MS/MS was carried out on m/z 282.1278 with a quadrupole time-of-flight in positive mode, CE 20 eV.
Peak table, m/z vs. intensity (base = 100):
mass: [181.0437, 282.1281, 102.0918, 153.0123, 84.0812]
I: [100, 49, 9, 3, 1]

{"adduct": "[M+H]+", "neutral_mass": "281.1198", "precursor_ion": "C13H20N3O2S+", "fragments": "181.0437 C8H9N2OS+; 153.0123 C6H5N2OS+; 102.0918 C5H12NO+", "formula": "C13H19N3O2S", "rdbe": "6", "groups": "alcohol, urea, thioether, pyridine, piperidine", "name": "N-[6-(ethylsulfanyl)pyridin-3-yl]-3-hydroxypiperidine-1-carboxamide", "smiles": "CCSc1ccc(NC(=O)N2CCCC(O)C2)cn1"}
